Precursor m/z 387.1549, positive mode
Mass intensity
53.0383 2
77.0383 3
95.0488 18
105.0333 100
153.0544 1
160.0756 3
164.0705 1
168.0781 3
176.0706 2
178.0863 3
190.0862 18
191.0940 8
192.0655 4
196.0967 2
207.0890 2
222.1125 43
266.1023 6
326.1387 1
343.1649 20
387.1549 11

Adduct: [M+H]+. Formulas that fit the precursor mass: C20H22N2O6 (-0.4 ppm), C20H28ClFO2S (-1.6 ppm), C14H23N6O5P (+2.3 ppm), C13H25ClF2N6OS (+2.4 ppm), C14H23F4N4O2P (-4.8 ppm); 56 CHNOPSFCl formulas within 5 ppm. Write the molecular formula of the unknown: C20H22N2O6. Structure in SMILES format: COc1cc(N2CC(CNC(=O)c3ccccc3)OC2=O)cc(OC)c1OC. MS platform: Orbitrap ID-X. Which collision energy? merged NCE 20/30/60.
